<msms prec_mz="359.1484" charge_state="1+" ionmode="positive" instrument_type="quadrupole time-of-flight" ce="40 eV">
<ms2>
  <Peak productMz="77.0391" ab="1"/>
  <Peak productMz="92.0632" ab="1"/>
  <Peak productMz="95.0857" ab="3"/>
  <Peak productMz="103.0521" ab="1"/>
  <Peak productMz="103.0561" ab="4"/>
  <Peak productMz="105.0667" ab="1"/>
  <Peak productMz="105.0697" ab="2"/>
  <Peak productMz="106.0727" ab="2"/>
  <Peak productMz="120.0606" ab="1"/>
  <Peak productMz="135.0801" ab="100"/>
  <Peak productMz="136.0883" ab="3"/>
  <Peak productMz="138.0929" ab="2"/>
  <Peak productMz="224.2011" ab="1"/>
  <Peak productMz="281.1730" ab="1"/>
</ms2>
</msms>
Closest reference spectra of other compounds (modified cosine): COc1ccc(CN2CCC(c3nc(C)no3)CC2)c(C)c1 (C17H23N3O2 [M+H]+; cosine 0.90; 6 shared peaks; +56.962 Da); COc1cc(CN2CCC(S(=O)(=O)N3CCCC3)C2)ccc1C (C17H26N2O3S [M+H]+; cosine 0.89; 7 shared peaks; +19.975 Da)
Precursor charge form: [M+Na]+
Calc. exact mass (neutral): 336.1586
Formulas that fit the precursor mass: C13H26Cl2N6 (-1.3 ppm), C19H20N4O2 (+1.6 ppm), C16H24N4O2S (-8.4 ppm), C13H24F4O5 (+9.5 ppm); 44 CHNOPSFCl formulas within 10 ppm
Deduce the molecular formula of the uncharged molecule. C19H20N4O2
Best-matching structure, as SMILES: COc1ccc(C(C)N(C)C(=O)c2cnn(-c3ccccc3)n2)cc1
Identify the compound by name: N-[1-(4-methoxyphenyl)ethyl]-N-methyl-2-phenyl-2H-1,2,3-triazole-4-carboxamide
